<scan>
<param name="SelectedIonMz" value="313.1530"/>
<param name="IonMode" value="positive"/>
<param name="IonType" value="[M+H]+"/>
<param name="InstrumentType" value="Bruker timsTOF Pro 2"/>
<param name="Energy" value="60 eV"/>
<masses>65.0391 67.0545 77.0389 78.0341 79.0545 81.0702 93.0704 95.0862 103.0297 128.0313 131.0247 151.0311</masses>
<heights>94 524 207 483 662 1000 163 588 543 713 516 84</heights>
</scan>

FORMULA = C16H19F3N2O
SMILES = c1(C(=O)NCCC2CC3CCC2C3)cccnc1C(F)(F)F
